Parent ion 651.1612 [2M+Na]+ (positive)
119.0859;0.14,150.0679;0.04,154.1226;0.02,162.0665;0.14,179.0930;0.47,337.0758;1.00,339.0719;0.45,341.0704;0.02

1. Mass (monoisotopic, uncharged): 314.0856
2. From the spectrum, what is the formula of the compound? C14H19ClN2O2S
3. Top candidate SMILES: c1cc(Cl)c(C(=O)NC2CCCC(C(=O)N(C)C)C2)s1
4. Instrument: Bruker timsTOF Pro 2
5. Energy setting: 60 eV
6. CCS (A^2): 245.1
